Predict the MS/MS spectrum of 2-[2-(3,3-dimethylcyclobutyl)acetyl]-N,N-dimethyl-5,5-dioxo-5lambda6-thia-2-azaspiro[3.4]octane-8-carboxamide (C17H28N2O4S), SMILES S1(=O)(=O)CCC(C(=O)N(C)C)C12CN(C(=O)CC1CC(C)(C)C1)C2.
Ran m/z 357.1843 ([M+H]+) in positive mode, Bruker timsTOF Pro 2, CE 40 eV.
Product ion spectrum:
93.0577 10 C6H7N+
94.0654 14 C6H8N+
97.1019 10 C7H13+
108.0449 28 C6H6NO+
109.0292 17
122.0609 100 C7H8NO+
123.0683 53 C7H9NO+
124.0766 13 C7H10NO+
125.0837 11 C7H11NO+
138.0925 10 C8H12NO+
139.0877 9 C7H11N2O+
149.1083 8 C9H13N2+
150.0917 9 C9H12NO+
150.1165 9 C9H14N2+
153.1035 14 C8H13N2O+
154.0868 15
167.1188 67 C9H15N2O+
170.0280 12 C7H8NO2S+
188.0385 28 C7H10NO3S+
277.1922 15 C16H25N2O2+
CCS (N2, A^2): 189.6
